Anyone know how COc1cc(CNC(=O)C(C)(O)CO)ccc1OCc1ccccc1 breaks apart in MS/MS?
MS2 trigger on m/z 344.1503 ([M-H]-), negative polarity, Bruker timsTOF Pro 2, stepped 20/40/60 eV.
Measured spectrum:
strong (>30%): 121.0298 [C7H5O2-] 344.1513 [C19H22NO5-] 136.0530 [C8H8O2-] 253.0960 [C12H15NO5-] 123.0454 [C7H7O2-] 86.0247 [C3H4NO2-] 270.1140 [C16H16NO3-]
medium (5-30%): 108.0215 93.0348 [C6H5O-] 212.0845 [C14H12O2-] 314.1418 [C18H20NO4-] 227.1083 [C15H15O2-] 164.0353 179.0591 [C9H9NO3-] 135.0322 150.0549 [C8H8NO2-]
Collision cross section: 191.5
